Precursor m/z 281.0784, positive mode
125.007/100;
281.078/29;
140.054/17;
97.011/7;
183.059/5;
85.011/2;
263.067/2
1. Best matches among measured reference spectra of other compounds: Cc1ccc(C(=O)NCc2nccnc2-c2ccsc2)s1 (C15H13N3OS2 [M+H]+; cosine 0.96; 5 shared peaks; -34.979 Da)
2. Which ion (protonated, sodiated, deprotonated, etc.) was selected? [M+H]+
3. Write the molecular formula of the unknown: C13H16N2OS2
4. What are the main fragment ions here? 183.059 C8H11N2OS+; 140.054 C7H10NS+; 125.007 C6H5OS+; 97.011 C5H5S+
5. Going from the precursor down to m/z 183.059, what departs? C5H6S
6. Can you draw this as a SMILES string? CCc1nc(CCNC(=O)c2ccc(C)s2)cs1
7. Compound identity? N-[2-(2-ethyl-1,3-thiazol-4-yl)ethyl]-5-methylthiophene-2-carboxamide
8. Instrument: Bruker timsTOF Pro 2
9. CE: 20/40/60 eV combined
10. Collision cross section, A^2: 163.2
